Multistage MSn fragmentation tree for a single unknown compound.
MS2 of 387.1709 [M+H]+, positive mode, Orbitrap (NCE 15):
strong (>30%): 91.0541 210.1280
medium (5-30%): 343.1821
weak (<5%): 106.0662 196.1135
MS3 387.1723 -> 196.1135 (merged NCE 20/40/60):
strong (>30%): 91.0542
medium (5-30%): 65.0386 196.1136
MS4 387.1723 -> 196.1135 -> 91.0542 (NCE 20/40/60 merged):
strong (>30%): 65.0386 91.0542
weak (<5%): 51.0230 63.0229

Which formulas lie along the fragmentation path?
C21H24FN2O4+ -(C10H9NO3)-> C11H15FNO+ -(C4H8FNO)-> C7H7+
{"formula": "C21H23FN2O4", "smiles": "CC(NC(=O)C(Cc1ccccc1)NC(=O)OCc1ccccc1)C(=O)CF"}
